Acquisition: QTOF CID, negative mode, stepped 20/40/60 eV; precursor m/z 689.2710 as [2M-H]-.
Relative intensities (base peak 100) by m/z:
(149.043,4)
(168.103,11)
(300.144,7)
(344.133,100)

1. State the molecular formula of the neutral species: C19H23NO3S
2. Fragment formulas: 344.133 C19H22NO3S-, 300.144 C18H22NOS-, 168.103 C9H14NO2-, 149.043 C9H9S-
3. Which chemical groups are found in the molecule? carboxylic acid, amide, thioether, benzene ring, piperidine
4. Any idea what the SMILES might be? C12CCCC1N(C(=O)C1CCSc3ccccc31)CCC2C(=O)O
